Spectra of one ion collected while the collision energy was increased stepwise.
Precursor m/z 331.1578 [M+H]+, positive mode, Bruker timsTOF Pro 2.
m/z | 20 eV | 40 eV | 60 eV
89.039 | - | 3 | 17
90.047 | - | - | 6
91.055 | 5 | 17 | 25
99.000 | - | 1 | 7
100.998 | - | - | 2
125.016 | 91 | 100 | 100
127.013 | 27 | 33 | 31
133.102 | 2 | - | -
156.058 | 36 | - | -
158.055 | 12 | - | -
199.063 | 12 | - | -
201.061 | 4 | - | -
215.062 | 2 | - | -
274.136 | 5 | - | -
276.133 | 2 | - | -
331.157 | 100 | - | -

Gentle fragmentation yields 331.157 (C19H24ClN2O+) as the main ion, while stronger fragmentation makes 125.016 (C7H6Cl+) the main ion.
Q: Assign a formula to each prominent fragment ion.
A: 199.063 C9H12ClN2O+; 156.058 C8H11ClN+; 125.016 C7H6Cl+; 91.055 C7H7+; 89.039 C7H5+
Q: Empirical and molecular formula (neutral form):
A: C19H23ClN2O
Q: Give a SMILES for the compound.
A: CC(CCc1ccccc1)NC(=O)N(C)Cc1ccc(Cl)cc1
Q: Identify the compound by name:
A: 1-[(4-chlorophenyl)methyl]-1-methyl-3-(4-phenylbutan-2-yl)urea
